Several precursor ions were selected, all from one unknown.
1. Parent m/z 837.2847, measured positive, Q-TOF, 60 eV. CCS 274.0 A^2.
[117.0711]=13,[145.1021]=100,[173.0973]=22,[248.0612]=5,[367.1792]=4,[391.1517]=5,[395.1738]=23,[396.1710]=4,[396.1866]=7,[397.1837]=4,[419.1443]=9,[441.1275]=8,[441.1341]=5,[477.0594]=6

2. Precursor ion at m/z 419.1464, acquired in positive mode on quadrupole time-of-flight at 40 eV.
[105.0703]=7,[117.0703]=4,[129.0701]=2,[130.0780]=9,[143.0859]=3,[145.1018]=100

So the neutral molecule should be 418.1387 from 837.2847 as [2M+H]+; 418.1391 from 419.1464 as [M+H]+.
formula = C21H26N2O3S2
fragments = from the [M+H]+ precursor, 145.1018 C11H13+; 130.0780 C10H10+; 117.0703 C9H9+; 105.0703 C8H9+
smiles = Cc1cc(C)cc(C2(C(=O)N3CCC(NS(=O)(=O)c4cccs4)CC3)CC2)c1
